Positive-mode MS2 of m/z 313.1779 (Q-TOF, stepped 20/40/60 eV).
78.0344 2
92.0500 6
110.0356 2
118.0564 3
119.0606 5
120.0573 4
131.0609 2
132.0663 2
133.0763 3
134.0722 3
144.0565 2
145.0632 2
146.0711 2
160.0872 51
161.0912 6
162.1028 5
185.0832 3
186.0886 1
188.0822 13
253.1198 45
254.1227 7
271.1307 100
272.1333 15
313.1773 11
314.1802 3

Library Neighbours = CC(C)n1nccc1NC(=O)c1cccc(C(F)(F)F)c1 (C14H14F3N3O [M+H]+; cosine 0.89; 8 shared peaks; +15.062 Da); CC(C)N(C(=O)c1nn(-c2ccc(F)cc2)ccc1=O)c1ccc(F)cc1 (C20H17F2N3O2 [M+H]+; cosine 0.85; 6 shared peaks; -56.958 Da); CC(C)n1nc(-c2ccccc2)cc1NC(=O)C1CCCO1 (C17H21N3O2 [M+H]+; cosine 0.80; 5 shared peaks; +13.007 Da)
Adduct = [M+H]+
Formula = C16H20N6O
Fragments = 271.1307 C13H15N6O+, 253.1198 C13H13N6+, 160.0872 C9H10N3+
Rdbe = 10
Groups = amide; pyridine; pyrazole
Smiles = n1c(C)cc(C(=O)Nc2ccnn2C(C)C)c2c(C)nn(C)c12
